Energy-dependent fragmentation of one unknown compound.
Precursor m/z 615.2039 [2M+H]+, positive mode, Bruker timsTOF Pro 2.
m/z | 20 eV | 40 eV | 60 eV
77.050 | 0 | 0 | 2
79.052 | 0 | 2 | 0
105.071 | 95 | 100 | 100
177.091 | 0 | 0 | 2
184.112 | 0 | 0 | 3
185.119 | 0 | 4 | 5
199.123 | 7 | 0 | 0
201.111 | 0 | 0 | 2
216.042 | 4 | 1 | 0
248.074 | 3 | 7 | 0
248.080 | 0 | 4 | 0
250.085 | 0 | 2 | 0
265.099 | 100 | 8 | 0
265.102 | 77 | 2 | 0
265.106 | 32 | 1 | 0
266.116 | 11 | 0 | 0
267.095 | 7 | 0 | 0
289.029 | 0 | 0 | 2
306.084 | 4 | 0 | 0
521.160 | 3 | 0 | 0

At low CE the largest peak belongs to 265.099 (C13H17N2O2S+); by high CE, 105.071 (C8H9+) is largest.
For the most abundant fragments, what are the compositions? 265.099 C13H17N2O2S+; 105.071 C8H9+. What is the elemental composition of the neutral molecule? C14H17N3O3S. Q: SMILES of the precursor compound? N(Cc1ccc(C)cc1)S(=O)(=O)c1cc(C(N)=O)n(C)c1.
